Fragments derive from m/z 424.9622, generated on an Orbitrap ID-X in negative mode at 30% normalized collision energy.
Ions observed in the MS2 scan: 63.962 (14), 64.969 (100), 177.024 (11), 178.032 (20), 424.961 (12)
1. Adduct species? [M-H]-
2. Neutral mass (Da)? 425.9707
3. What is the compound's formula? C16H15BrN2O3S2
4. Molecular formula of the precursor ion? C16H14BrN2O3S2-
5. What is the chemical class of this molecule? Benzene and substituted derivatives / Halobenzenes
6. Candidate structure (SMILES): CCc1cc(-c2csc(S(=O)(=O)NCc3ccc(Br)cc3)c2)on1
